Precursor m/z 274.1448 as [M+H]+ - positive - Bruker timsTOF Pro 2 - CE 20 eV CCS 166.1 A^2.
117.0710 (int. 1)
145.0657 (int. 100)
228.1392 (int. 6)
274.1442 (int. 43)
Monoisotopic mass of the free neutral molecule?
273.1365
Possible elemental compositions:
C13H20FNO4 (-0.4 ppm), C8H21ClFN5O2 (+2.7 ppm), C16H19NO3 (+3.8 ppm), C10H21F2NO5 (-4.6 ppm); 15 CHNOPSFCl formulas within 10 ppm
From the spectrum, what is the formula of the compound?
C16H19NO3
Major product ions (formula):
228.1392 C15H18NO+; 145.0657 C10H9O+
Detected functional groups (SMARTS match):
carboxylic acid, amide, benzene ring, pyrrolidine
Deduced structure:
CC1(C(=O)O)CCN(C(=O)c2ccc3c(c2)CCC3)C1
